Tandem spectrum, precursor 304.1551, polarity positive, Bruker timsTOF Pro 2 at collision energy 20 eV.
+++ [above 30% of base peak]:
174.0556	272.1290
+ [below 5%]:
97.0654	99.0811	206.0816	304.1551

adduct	[M+H]+
neutral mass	303.1471
formula	C17H21NO4
neutral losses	CH4O (methanol) to 272.1290
rdbe	8
smiles	COCc1c(C(=O)NC2(C)CCOCC2)oc2ccccc12
